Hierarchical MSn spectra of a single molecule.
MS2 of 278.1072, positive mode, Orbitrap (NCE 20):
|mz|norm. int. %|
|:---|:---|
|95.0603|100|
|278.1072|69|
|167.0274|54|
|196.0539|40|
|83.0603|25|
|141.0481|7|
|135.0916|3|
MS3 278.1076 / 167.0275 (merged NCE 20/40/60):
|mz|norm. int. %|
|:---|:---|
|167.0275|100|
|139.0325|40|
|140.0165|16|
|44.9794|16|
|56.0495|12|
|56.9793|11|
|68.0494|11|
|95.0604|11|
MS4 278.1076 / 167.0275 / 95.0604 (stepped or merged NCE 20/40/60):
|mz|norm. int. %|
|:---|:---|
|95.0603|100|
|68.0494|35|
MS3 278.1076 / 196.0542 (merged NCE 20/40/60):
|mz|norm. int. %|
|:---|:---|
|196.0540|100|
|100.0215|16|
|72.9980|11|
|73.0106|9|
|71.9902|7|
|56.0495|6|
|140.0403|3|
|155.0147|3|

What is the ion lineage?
C12H16N5OS+, minus C5H9N3 gives C7H7N2OS+, minus C2OS gives C5H7N2+
C12H16N5OS+, minus C4H6N2 gives C8H10N3OS+
1. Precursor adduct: [M+H]+
2. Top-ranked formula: C12H15N5OS
3. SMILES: Cn1nccc1CNC(=O)c1cnc(NC2CC2)s1
